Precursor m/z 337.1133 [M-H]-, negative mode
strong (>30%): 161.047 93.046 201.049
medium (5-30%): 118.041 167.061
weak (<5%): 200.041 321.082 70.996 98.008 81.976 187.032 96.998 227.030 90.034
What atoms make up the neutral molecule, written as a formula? C18H18N4OS. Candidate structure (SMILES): Cc1nnccc1C(=O)Nc1nc(-c2ccccc2)c(C(C)C)s1. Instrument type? Bruker timsTOF Pro 2. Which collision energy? 60 eV. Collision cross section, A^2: 189.4.
